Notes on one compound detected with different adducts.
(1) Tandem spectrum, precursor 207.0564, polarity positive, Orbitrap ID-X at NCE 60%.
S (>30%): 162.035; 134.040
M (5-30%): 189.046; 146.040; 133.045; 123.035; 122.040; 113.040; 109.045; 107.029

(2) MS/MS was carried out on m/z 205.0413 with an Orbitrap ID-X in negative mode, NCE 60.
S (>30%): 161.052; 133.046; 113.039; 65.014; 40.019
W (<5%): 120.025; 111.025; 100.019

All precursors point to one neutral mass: 206.0491 from 207.0564 as [M+H]+, 206.0486 from 205.0413 as [M-H]-.
Which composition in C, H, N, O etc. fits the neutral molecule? C10H7FN2O2. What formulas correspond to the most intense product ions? from the [M+H]+ precursor, 189.046 C10H6FN2O+, 146.040 C9H5FN+, 109.045 C7H6F+. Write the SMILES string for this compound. O=C(O)c1cn[nH]c1-c1ccc(F)cc1.
